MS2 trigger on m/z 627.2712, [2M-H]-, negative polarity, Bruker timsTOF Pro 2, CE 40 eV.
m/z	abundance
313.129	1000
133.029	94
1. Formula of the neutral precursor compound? C16H18N4O3
2. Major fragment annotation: 313.129 C16H17N4O3-; 133.029 C8H5O2-
3. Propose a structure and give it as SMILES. CN(C)CCn1ccc(NC(=O)c2coc3cc(O)ccc23)n1
